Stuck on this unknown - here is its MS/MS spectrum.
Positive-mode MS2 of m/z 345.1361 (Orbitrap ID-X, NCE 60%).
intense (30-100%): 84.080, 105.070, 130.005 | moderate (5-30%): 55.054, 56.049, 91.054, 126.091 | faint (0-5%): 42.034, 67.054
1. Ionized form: [M+H]+
2. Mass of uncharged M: 344.1292
3. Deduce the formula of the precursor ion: C19H22ClN2O2+
4. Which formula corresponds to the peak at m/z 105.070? C8H9+
5. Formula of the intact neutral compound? C19H21ClN2O2
6. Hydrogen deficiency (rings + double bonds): 10
7. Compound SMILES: O=C(CCc1ccccc1)N1CCC(Oc2ccncc2Cl)CC1
